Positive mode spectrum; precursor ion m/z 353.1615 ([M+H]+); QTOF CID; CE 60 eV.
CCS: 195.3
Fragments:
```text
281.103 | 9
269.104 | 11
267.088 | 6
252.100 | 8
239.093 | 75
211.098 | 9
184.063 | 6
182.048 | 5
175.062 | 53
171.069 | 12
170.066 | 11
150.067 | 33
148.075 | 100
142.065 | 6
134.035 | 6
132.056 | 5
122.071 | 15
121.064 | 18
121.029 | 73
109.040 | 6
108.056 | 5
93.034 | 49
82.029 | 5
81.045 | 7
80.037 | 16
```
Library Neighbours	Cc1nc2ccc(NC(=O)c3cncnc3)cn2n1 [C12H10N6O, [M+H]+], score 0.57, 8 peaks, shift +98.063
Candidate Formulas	C14H23F3N4OS (-0.7 ppm), C19H20N4O3 (+1.9 ppm), C14H21ClN8O (+4.4 ppm); 57 CHNOPSFCl formulas within 10 ppm
Formula	C19H20N4O3
Rdbe	12
Smiles	C1(COc2cccc(C(=O)Nc3ccc4nc(C)nn4c3)c2)CCCO1
